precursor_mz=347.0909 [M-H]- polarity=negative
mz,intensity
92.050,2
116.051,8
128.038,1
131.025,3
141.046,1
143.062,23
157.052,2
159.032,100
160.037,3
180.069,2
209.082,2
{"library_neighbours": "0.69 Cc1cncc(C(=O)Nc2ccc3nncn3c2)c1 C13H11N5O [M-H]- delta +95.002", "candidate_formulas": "C17H12N6O3 (+3.1 ppm), C22H14F2O2 (+5.7 ppm), C14H13F5N4O (-8.0 ppm), C11H17ClN6O5 (+9.4 ppm); 106 CHNOPSFCl formulas within 10 ppm", "formula": "C17H12N6O3", "fragments": "159.032 C7H3N4O-, 143.062 C9H7N2-", "rdbe": "15", "smiles": "O=C(O)c1cc(C(=O)Nc2ccc3[nH]nnc3c2)n(-c2ccccc2)n1", "instrument": "Bruker timsTOF Pro 2", "collision_energy": "40 eV", "ccs": "183.1"}
